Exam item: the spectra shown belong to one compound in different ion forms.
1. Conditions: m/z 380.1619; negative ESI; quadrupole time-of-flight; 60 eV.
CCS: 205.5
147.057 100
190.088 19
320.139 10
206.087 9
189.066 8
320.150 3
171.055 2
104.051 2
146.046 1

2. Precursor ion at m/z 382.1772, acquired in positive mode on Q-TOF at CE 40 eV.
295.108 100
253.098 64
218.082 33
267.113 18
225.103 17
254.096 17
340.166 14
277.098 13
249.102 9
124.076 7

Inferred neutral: 381.1692 from 380.1619 as [M-H]-; 381.1699 from 382.1772 as [M+H]+
Question: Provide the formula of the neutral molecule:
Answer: C21H23N3O4
Question: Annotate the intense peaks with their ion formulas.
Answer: from the [M-H]- precursor, 320.139 C19H18N3O2-, 206.087 C14H10N2-, 190.088 C11H12NO2-, 189.066 C10H9N2O2-, 147.057 C8H7N2O-
Question: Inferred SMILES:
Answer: CC(=O)Nc1cccc(NC(=O)c2ccc(C(=O)N3CCOCC3)cc2)c1C
